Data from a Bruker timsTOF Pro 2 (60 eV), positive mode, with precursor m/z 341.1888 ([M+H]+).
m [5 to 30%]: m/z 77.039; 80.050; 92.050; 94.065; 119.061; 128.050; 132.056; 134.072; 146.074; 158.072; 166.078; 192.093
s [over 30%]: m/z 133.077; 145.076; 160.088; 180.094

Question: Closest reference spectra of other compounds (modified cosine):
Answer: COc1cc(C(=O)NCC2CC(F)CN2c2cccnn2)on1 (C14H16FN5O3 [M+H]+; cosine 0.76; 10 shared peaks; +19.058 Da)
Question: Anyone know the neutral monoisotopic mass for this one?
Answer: 340.1812
Question: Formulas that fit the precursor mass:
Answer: C18H21FN6 (+1.0 ppm), C15H22F2N6O (-2.3 ppm), C11H26FN6O3P (+8.0 ppm), C18H26F2N2S (+9.0 ppm); 40 CHNOPSFCl formulas within 10 ppm
Question: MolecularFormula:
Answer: C18H21FN6
Question: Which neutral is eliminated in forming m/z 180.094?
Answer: C9H11N3
Question: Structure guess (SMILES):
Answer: Cn1c(CNCC2CC(F)CN2c2cccnn2)nc2ccccc21
